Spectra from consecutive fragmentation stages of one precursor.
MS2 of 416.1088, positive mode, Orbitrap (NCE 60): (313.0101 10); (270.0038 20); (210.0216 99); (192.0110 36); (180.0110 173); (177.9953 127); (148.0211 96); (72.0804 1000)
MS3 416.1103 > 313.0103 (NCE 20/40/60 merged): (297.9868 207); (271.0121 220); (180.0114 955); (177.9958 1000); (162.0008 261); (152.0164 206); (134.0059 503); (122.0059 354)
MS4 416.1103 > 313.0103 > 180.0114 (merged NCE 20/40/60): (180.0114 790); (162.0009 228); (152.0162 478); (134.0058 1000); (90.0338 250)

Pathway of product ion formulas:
C20H22N3O3S2+ -(C5H13NO)-> C15H9N2O2S2+ -(C7H3NS)-> C8H6NO2S+
How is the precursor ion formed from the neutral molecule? [M+H]+
Give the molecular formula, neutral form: C20H21N3O3S2
Predicted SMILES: COC(=O)c1c(NC(=O)c2nc3ccccc3s2)sc2c1CCN(C(C)C)C2
